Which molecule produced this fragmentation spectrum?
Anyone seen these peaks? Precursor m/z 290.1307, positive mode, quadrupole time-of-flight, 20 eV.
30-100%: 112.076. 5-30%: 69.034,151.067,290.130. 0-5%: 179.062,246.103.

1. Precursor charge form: [M+H]+
2. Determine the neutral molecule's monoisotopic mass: 289.1227
3. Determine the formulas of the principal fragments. 151.067 C8H8FN2+, 112.076 C6H10NO+, 69.034 C4H5O+
4. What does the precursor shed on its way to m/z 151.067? C7H9NO2
5. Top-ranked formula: C15H16FN3O2
6. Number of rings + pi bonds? 9
7. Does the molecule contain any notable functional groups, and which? lactam, benzene ring, aryl fluoride
8. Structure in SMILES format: C1(c2nc(-c3ccc(C)cc3F)no2)CC(C)CC(=O)N1
9. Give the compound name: (4S,6S)-6-[3-(2-fluoro-4-methylphenyl)-1,2,4-oxadiazol-5-yl]-4-methylpiperidin-2-one
